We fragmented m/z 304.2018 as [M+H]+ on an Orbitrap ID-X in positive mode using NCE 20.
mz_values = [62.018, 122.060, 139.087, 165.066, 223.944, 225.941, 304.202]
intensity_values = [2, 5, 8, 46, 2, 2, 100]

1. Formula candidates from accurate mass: C17H25N3O2 (-0.5 ppm), C12H26ClN7 (+2.3 ppm), C14H26FN3O3 (-4.3 ppm), C10H22FN9O (+4.6 ppm); 6 CHNOPSFCl formulas within 5 ppm
2. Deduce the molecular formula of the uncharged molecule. C17H25N3O2
3. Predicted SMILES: COc1ccncc1CNC(=O)NC1CC1C1CCCCC1
